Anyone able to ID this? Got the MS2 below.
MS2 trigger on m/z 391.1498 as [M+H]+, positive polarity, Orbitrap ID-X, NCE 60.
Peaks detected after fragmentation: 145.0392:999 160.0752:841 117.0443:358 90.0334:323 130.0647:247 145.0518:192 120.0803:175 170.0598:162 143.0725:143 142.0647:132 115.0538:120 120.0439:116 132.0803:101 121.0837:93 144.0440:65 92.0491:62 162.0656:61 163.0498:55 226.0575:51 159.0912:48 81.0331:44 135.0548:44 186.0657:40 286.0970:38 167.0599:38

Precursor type [M+H]+; M(neutral) = 391.1498 - 1.0073 = 390.1425 Da.
Mass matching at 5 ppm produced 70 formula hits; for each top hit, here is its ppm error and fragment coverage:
C14H19N10O2P -1.2 ppm, 98%
C15H19ClN10O -1.7 ppm, 98%
C20H18N6O3 -3.9 ppm, 97%
NOTE: C20H18N6O3 and C14H19N10O2P tie on coverage -> reporting C20H18N6O3 (-3.9 ppm, RDBE 15)
Main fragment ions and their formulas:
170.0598 C11H8NO+, loss of C9H11N5O2
160.0752 C10H10NO+, loss of C10H9N5O2
143.0725 C10H9N+, loss of C10H10N5O3
142.0647 C10H8N+, loss of C10H11N5O3
130.0647 C9H8N+, loss of C11H11N5O3; indolylmethyl (quinolinium)
115.0538 C9H7+, loss of C11H12N6O3
90.0334 C6H4N+, loss of C14H15N5O3
All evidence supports C20H18N6O3 with the connectivity COC(=O)C(Cc1c[nH]c2ccccc12)NC(=O)c1ccccc1-n1cnnn1.
Mirror-image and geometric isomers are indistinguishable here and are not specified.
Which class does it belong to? Benzenoids / Benzene and substituted derivatives
